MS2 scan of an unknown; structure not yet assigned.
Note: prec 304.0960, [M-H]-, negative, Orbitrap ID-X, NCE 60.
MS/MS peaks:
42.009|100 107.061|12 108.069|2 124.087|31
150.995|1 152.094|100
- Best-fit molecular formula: C14H16ClN5O
- Structural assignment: C1CC(c2nn[nH]n2)CN(C(=O)Cc2cccc(Cl)c2)C1
